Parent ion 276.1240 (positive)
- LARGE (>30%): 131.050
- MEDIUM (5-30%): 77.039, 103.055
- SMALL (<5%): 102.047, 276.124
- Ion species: [M+H]+
- What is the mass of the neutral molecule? 275.1158
- Anyone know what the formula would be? C15H17NO4
- What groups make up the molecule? carboxylic acid, tertiary amine, benzene ring, morpholine, furan
- Report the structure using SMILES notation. o1cc(CN2CCOC(CC(=O)O)C2)c2ccccc12
- Which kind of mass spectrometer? Bruker timsTOF Pro 2
- CE: stepped 20/40/60 eV
